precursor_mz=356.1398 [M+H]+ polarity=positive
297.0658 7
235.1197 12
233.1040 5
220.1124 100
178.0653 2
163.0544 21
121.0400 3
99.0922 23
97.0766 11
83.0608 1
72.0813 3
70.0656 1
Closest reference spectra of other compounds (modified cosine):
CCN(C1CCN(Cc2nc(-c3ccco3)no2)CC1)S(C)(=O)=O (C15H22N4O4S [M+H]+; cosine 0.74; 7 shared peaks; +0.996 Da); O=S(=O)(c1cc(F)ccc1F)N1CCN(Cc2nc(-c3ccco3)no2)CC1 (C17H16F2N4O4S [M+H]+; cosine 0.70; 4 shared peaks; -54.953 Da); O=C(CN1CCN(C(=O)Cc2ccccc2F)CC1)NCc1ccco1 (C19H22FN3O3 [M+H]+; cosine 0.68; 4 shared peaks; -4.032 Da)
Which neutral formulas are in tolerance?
C15H22F4NO2P (+0.3 ppm), C14H21N5O4S (+3.1 ppm), C14H22ClN7S (-5.8 ppm), C11H19F2N5O6 (+6.1 ppm), C12H20F3N5O2S (+10.0 ppm); 73 CHNOPSFCl formulas within 10 ppm
State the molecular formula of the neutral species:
C14H21N5O4S
Neutral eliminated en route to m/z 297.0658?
C3H9N
Functional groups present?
tertiary amine, sulfonamide, piperazine, furan
Molecular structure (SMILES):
CC(C)NS(=O)(=O)N1CCN(Cc2nc(-c3ccco3)no2)CC1
MS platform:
Bruker timsTOF Pro 2
Energy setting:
20/40/60 eV combined
Collision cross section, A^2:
183.5
